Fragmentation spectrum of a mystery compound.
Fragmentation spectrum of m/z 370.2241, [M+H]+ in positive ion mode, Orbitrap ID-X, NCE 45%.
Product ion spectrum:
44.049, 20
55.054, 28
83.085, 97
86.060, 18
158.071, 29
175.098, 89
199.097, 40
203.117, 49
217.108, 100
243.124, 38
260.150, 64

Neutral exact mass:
369.2165
Q: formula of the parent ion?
C20H28N5O2+
Determine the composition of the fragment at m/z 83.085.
C6H11+
Composition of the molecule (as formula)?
C20H27N5O2
What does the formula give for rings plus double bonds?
10
Compound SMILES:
CC(CC(=O)NCc1cccnc1-n1ccnc1)NC(=O)C1CCCCC1
